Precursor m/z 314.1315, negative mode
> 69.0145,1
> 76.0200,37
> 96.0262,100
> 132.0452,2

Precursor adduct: [M-H]-
Formula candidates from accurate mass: C10H18FN9S (-0.7 ppm), C17H18FN3O2 (+1.5 ppm), C14H22ClF4N (+3.4 ppm), C12H18F5N3O (+5.6 ppm), C10H23FN3O5P (+9.0 ppm); 33 CHNOPSFCl formulas within 10 ppm
What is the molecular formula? C17H18FN3O2
What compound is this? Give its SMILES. Cc1ccc(NC(=O)c2cncc(F)c2)cc1C(=O)NC(C)C
Instrument: Bruker timsTOF Pro 2
Which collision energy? 60 eV
